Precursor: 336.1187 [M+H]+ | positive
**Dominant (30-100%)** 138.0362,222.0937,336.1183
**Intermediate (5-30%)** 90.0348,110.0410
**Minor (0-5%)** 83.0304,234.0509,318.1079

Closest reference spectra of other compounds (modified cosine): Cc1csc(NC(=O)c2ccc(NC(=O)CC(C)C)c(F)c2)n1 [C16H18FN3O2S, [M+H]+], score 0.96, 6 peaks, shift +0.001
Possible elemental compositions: C18H22ClNOS (+1.1 ppm), C16H18FN3O2S (+3.1 ppm), C11H21N5O3S2 (+8.5 ppm), C21H18FNS (-8.9 ppm), C16H15F2N3O3 (+9.8 ppm); 69 CHNOPSFCl formulas within 10 ppm
What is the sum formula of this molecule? C16H18FN3O2S
Which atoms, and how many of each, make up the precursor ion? C16H19FN3O2S+
What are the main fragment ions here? 110.0410 C6H5FN+
Total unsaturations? 9
SMILES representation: Cc1cnc(NC(=O)c2ccc(NC(=O)CC(C)C)c(F)c2)s1
Instrument: Bruker timsTOF Pro 2
Energy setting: 20/40/60 eV combined
CCS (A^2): 187.7
